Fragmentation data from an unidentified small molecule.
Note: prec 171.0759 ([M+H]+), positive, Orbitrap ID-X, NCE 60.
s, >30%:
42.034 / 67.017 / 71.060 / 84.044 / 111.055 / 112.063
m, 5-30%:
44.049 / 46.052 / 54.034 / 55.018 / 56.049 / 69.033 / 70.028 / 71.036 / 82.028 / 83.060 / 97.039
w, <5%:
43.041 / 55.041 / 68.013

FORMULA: C7H10N2O3
SMILES: COc1c(C(=O)O)c(C)nn1C
